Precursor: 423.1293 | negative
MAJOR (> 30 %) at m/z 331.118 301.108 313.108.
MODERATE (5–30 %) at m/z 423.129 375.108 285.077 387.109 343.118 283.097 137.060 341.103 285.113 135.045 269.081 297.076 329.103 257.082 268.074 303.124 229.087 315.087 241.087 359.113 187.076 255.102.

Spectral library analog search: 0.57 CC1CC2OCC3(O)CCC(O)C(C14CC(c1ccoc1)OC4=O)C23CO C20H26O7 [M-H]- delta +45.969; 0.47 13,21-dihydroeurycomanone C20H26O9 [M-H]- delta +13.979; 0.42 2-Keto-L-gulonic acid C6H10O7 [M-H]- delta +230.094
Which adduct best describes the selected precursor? [M-H]-
Monoisotopic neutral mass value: 424.1369
Which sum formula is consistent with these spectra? C20H24O10
To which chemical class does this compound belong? Lipids and lipid-like molecules / Prenol lipids
Natural-product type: Terpenoids > Triterpenoids
Functional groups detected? lactone, ketone, alcohol, epoxide
Propose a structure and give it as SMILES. CC1=CC(=O)C(O)C2(C)C1CC1OC(=O)C(O)C3(O)C4(CO4)C(O)C4(O)OCC13C42
Library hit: Pasakbumin b
Most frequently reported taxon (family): Simaroubaceae
Instrument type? Orbitrap ID-X, MSn scans merged into one pseudo-MS2
Which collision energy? stepped or merged NCE 15/20/40/60
